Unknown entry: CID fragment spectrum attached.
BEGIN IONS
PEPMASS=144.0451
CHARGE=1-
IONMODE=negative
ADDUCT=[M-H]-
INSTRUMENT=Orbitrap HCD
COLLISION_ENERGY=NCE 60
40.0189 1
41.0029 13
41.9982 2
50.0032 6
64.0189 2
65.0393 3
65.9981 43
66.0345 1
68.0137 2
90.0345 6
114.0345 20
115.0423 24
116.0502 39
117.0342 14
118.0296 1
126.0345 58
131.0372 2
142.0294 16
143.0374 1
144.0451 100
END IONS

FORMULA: C9H7NO
NP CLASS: Alkaloids / Tryptophan alkaloids
NAME: INDOLE-3-CARBOXALDEHYDE
SMILES: O=Cc1c[nH]c2ccccc12
REPORTED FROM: Isatis tinctoria, Taraxacum mongolicum, Taraxacum formosanum, Streptomyces antibioticus, among others
